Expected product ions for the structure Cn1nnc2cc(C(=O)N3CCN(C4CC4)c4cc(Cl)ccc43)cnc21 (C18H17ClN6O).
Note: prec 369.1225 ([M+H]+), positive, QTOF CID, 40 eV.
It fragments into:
{"peaks": [[133.0402, 100], [134.0593, 77], [207.0687, 23], [161.0465, 19], [105.0450, 14], [163.0618, 11], [173.1079, 11], [369.1231, 8], [175.0624, 7], [78.0341, 7], [106.0290, 6], [167.0376, 5], [179.0374, 4], [166.0292, 3], [165.0215, 2]]}
CCS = 186.7
